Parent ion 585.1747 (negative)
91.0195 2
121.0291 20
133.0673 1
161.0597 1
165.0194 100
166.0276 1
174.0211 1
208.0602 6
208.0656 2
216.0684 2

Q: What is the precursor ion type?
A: [2M-H]-
Q: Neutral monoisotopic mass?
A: 293.0899
Q: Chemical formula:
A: C14H15NO6
Q: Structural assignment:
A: O=C(O)CC1CN(C(=O)c2ccc3c(c2)OCO3)CCO1
Q: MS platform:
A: Bruker timsTOF Pro 2
Q: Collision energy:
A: 60 eV
Q: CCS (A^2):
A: 221.2
